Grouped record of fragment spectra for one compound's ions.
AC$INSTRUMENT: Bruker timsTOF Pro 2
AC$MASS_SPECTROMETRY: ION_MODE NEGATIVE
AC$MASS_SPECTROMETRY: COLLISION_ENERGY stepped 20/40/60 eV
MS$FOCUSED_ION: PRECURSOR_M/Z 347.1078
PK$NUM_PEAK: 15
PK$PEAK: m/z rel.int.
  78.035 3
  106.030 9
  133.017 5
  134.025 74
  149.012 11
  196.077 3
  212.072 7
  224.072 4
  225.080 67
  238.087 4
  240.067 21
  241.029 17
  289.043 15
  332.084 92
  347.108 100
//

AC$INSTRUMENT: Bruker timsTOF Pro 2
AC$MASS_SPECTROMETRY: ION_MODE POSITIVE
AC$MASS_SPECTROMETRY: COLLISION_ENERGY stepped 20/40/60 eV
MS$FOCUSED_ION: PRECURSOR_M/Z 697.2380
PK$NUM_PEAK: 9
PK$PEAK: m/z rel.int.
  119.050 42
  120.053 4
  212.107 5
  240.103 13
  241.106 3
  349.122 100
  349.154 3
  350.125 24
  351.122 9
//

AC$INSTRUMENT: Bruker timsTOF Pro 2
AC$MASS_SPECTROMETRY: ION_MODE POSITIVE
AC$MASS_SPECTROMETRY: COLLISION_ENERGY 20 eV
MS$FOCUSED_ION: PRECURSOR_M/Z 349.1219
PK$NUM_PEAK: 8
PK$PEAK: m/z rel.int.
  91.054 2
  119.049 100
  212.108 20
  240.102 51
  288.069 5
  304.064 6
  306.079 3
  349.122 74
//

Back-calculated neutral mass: 348.1151 from 347.1078 as [M-H]-; 348.1154 from 697.2380 as [2M+H]+; 348.1146 from 349.1219 as [M+H]+.
formula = C17H20N2O4S
fragments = from the [2M+H]+ precursor, 349.122 C17H21N2O4S+; 240.103 C15H14NO2+; 212.107 C14H14NO+; 119.050 C8H7O+
smiles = O(C)c1ccc(NC(=O)c2cccc(C)c2)cc1S(=O)(=O)N(C)C
